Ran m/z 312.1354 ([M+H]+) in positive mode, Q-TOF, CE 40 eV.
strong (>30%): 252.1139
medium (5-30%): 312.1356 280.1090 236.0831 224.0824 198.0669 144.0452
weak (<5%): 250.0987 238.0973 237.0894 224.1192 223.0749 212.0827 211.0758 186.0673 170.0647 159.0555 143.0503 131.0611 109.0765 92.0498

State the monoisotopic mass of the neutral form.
311.1270
MolecularFormula:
C17H17N3O3
Major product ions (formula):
252.1139 C15H14N3O+; 236.0831 C14H10N3O+; 198.0669 C11H8N3O+
Structure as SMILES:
c12nnc(-c3cc4ccccc4o3)n1CCC(C(=O)OC)CC2
Identity:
methyl 3-(1-benzofuran-2-yl)-5H,6H,7H,8H,9H-[1,2,4]triazolo[4,3-a]azepine-7-carboxylate
